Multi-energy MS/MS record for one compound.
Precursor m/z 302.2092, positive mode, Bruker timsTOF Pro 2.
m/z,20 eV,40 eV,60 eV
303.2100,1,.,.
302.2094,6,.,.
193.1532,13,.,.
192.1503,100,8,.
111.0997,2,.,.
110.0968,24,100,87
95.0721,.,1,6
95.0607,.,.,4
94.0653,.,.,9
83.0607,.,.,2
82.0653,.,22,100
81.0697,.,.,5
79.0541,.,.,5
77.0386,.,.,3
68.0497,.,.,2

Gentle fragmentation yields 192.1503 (C11H18N3+) as the main ion, while stronger fragmentation makes 82.0653 (C5H8N+) the main ion.
ADDUCT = [M+H]+
FORMULA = C15H23N7
SMILES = Cc1cnn(CC2CCCCN2Cc2nnnn2C2CC2)c1
